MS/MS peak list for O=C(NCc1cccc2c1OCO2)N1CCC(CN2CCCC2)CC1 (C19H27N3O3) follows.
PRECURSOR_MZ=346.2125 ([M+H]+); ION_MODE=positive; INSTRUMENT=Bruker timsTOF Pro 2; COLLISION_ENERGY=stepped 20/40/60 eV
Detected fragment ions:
{77.0396/38|84.0821/150|98.0975/765|124.0764/34|126.0921/41|135.0449/304|195.1501/237|232.1339/47|275.1398/176|346.2129/1000}
Collision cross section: 174.6
